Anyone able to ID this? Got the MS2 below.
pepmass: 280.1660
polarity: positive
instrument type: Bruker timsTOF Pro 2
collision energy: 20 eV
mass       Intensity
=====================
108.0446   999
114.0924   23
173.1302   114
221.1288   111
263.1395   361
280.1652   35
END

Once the [M+H]+ adduct is accounted for, M = 280.1660 - 1.0073 = 279.1587 Da.
We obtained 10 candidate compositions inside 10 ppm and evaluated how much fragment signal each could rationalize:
C14H21N3O3 +1.5 ppm, 92%
C12H23F2N3S +2.3 ppm, 22%
C9H22ClN7O +4.6 ppm, 7%
C8H22N7O2P +5.2 ppm, 7%
C12H18FN7 -7.3 ppm, 0%
m/z 108.0446 cannot arise from C12H23F2N3S, but from C14H21N3O3 it is readily C6H6NO+.
We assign C14H21N3O3, which fits the MS/MS peaks best (+1.5 ppm; RDBE = 6).
Annotated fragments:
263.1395 C14H19N2O3+, loss of ammonia (H3N)
221.1288 C12H17N2O2+, loss of C2H5NO
173.1302 C8H17N2O2+, loss of C6H5NO
108.0446 C6H6NO+, loss of C8H16N2O2
Cleaved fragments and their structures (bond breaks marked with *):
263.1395 *C(=O)CC(NC(=O)c1cc[nH]c1C)C1CCOCC1
221.1288 *C(NC(=O)c1cc[nH]c1C)C1CCOCC1
173.1302 *NC(CC(N)=O)C1CCOCC1
108.0446 *C(=O)c1cc[nH]c1C
Assigned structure Cc1[nH]ccc1C(=O)NC(CC(N)=O)C1CCOCC1; molecular formula C14H21N3O3.
Can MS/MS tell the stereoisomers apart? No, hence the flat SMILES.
